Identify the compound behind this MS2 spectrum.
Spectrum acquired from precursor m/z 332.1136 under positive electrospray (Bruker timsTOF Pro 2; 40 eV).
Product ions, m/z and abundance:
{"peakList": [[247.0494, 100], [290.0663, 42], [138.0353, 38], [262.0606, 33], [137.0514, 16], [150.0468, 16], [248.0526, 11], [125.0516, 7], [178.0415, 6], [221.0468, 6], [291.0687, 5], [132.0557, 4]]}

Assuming [M+H]+, what neutral mass results? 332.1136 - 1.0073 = 331.1063 Da.
Formula: C13H13F4N5O, +2.1 ppm, RDBE 8 (one of 57 candidates at 10 ppm).
The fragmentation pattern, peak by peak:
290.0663 C10H8F4N5O+, loss of propene (C3H6)
138.0353 C7H5FNO+, loss of C6H9F3N4
Likely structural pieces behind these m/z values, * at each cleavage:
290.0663 *n1nnnc1-c1ccc(NC(=O)CC(F)(F)F)cc1F
138.0353 *C(=O)Nc1ccc(*)c(F)c1
The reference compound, CC(C)n1nnnc1-c1ccc(NC(=O)CC(F)(F)F)cc1F, has the formula C13H13F4N5O.
